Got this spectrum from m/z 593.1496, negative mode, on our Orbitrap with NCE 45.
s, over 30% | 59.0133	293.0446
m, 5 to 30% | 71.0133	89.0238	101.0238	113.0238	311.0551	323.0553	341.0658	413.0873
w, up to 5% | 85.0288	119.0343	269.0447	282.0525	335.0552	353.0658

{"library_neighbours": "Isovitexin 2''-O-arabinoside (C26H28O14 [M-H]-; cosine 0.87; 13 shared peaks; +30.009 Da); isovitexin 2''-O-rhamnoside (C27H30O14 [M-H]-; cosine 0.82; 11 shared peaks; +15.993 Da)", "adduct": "[M-H]-", "formula": "C27H30O15", "np_class": "Shikimates and Phenylpropanoids > Flavonoids > Flavones", "name": "Meloside A", "smiles": "O=c1cc(-c2ccc(O)cc2)oc2cc(O)c(C3OC(CO)C(O)C(O)C3OC3OC(CO)C(O)C(O)C3O)c(O)c12"}
